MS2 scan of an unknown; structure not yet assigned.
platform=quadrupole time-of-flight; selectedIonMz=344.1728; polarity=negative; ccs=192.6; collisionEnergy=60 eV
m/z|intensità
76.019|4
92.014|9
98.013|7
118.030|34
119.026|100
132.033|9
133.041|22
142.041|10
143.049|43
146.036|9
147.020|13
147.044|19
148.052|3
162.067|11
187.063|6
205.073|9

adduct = [M-H]-
formula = C17H23N5O3
smiles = C(=O)(Cn1nc(C)c(C)c(C#N)c1=O)NC(=O)NC1CCCCC1C
